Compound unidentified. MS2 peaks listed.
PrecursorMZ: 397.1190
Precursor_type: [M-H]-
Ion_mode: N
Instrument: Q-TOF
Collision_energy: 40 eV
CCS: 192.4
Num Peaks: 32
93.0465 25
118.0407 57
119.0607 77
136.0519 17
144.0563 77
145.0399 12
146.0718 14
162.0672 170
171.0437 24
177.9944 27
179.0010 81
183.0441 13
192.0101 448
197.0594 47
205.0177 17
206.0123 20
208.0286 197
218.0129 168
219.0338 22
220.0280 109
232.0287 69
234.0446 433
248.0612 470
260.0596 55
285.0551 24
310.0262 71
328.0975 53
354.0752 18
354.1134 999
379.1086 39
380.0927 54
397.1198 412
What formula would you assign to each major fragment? 354.1134 C18H17ClN5O-, 248.0612 C12H11ClN3O-, 234.0446 C11H9ClN3O-
Give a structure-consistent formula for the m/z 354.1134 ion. C18H17ClN5O-
What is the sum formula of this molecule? C19H19ClN6O2
Assigned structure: NC(=O)c1cccnc1N1CCN(Cc2nc3ccc(Cl)cc3c(=O)[nH]2)CC1
